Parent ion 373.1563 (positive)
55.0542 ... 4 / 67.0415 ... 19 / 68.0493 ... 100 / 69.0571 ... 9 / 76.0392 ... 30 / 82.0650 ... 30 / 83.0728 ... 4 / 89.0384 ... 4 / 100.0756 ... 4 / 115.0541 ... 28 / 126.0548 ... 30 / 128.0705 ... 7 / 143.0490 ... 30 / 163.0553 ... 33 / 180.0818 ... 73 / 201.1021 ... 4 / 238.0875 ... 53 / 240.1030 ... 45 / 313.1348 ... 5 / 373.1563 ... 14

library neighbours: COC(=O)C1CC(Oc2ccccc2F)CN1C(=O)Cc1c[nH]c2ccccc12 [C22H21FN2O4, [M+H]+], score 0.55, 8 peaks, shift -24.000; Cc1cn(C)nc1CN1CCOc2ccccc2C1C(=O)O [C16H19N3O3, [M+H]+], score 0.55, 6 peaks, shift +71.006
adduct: [M+H]+
candidate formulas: C20H21FN2O4 (+1.3 ppm), C13H29N2O6PS (+1.7 ppm), C10H19F3N8O4 (+2.4 ppm); 48 CHNOPSFCl formulas within 5 ppm
formula: C20H21FN2O4
fragments: 240.1030 C12H15FNO3+, 238.0875 C12H13FNO3+, 180.0818 C10H11FNO+, 163.0553 C10H8FO+, 68.0493 C4H6N+
smiles: c1(F)ccccc1OC1CC(C(=O)OC)N(C(=O)Nc2cccc(C)c2)C1
instrument: Orbitrap ID-X, MSn scans merged into one pseudo-MS2
collision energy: merged NCE 15/20/40/60
